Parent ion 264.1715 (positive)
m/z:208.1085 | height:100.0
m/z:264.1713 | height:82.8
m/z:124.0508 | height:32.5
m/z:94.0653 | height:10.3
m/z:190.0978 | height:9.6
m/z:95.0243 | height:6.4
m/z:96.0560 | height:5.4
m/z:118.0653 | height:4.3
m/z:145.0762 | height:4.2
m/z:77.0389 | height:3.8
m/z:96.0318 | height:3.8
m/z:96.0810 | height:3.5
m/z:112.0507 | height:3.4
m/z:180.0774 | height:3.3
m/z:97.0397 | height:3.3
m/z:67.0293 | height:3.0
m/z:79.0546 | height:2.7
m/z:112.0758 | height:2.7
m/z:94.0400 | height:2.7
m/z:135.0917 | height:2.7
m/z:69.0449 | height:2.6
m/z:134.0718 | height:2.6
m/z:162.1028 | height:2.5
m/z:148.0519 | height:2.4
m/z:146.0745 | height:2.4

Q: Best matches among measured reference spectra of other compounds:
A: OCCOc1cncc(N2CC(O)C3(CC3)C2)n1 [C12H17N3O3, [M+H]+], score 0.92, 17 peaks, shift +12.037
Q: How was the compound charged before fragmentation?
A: [M+H]+
Q: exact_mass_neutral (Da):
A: 263.1634
Q: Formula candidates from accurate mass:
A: C7H21N9S (+0.6 ppm), C14H21N3O2 (+3.2 ppm), C13H26ClNO2 (-3.7 ppm), C9H22ClN7 (+6.5 ppm), C7H18FN9O (+9.1 ppm); 8 CHNOPSFCl formulas within 10 ppm
Q: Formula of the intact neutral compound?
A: C14H21N3O2
Q: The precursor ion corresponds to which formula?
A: C14H22N3O2+
Q: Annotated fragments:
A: 208.1085 C10H14N3O2+, 190.0978 C10H12N3O+, 145.0762 C9H9N2+, 124.0508 C5H6N3O+, 96.0560 C4H6N3+, 95.0243 C4H3N2O+, 94.0653 C6H8N+, 77.0389 C6H5+
Q: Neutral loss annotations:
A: C4H8 (butene) to 208.1085
Q: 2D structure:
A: CC(C)COc1cncc(N2CC(O)C3(CC3)C2)n1
Q: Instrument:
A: Bruker timsTOF Pro 2
Q: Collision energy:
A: stepped 20/40/60 eV
Q: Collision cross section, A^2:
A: 169.5
